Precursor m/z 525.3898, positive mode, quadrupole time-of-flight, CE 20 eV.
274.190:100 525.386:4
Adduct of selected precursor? [2M+Na]+. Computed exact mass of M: 251.1998. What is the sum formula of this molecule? C14H25N3O. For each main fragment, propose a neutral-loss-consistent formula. 274.190 C14H25N3NaO+. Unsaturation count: 4.
